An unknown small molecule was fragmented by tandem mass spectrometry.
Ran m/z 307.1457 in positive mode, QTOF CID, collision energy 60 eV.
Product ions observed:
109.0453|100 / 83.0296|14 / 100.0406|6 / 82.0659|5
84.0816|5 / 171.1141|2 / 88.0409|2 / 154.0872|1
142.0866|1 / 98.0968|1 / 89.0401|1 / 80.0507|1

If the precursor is [M+H]+, then M = 307.1457 - 1.0073 = 306.1384 Da.
For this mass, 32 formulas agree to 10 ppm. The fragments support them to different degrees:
C16H19FN2O3 +1.5 ppm, 100%
C13H20F2N2O4 -2.3 ppm, 100%
C10H20FN6O2P +4.9 ppm, 100%
C9H16F2N8O2 +6.5 ppm, 100%
Tie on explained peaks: C16H19FN2O3 vs C13H20F2N2O4. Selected C16H19FN2O3 at +1.5 ppm, RDBE 8.
Peak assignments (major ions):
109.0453 C7H6F+, loss of C9H14N2O3; fluorobenzyl
100.0406 C4H6NO2+, loss of C12H14FNO
84.0816 C5H10N+, loss of C11H10FNO3
82.0659 C5H8N+, loss of C11H12FNO3
Suggested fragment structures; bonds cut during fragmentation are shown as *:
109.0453 *Cc1ccccc1F
100.0406 *CN1CCOC1=O
84.0816 *CC1CCN(*)C1
82.0659 *CC1CCN(*)C1
The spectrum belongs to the C16H19FN2O3 compound O=C(Cc1ccccc1F)N1CCC(CN2CCOC2=O)C1.
